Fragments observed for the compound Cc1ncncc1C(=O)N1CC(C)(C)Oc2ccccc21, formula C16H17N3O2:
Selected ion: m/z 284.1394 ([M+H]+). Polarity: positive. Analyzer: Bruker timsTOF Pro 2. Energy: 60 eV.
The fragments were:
{"data": [[129.0577,210,"C9H7N+"],[130.0655,419,"C9H8N+"],[140.0502,212],[146.0610,204,"C9H8NO+"],[155.0608,424],[156.0449,247,"C10H6NO+"],[157.0543,289,"C10H7NO+"],[158.0599,293,"C10H8NO+"],[168.0444,257],[183.0555,226],[186.0557,496],[201.0662,999]]}
Ion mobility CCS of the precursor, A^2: 166.4
